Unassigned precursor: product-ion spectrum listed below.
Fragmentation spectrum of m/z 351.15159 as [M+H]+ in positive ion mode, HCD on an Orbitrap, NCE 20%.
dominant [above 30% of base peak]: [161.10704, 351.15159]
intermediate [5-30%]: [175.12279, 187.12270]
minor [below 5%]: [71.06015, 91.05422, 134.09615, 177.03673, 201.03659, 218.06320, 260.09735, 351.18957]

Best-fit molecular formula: C21H22N2OS
Canonical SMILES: Cc1ccc2scc(N3CCN(Cc4ccccc4)CC3)c(=O)c2c1
